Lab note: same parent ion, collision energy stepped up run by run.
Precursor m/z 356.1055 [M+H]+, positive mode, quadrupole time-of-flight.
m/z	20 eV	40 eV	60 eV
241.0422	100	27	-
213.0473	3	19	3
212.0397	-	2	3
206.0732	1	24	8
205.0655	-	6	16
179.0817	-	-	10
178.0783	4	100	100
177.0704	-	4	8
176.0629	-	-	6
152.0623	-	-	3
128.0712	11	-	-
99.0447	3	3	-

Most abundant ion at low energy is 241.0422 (C15H10ClO+); at high energy it is 178.0783 (C14H10+).
{"fragments": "241.0422 C15H10ClO+, 213.0473 C14H10Cl+, 206.0732 C12H13ClN+, 205.0655 C15H9O+, 178.0783 C14H10+, 128.0712 C6H10NO2+", "formula": "C20H18ClNO3", "smiles": "O=C(NCc1oc2ccc(Cl)cc2c1-c1ccccc1)C1CCOC1"}
